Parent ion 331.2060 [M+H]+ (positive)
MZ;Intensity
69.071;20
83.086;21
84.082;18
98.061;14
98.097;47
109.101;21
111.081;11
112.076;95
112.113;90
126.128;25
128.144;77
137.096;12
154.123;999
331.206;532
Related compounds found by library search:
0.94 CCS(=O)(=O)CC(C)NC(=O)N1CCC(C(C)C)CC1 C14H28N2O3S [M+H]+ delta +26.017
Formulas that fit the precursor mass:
C11H25F3N6O2 (-1.2 ppm), C14H24F2N6O (+2.3 ppm), C21H27FO2 (-2.4 ppm), C16H30N2O3S (+3.1 ppm), C17H31O4P (+8.3 ppm); 23 CHNOPSFCl formulas within 10 ppm
Formula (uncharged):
C16H30N2O3S
Compound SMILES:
CC(C)C1CCN(C(=O)NCCS(=O)(=O)CC2CCC2)CC1
Which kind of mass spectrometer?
Bruker timsTOF Pro 2
Energy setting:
20/40/60 eV combined
CCS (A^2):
183.0
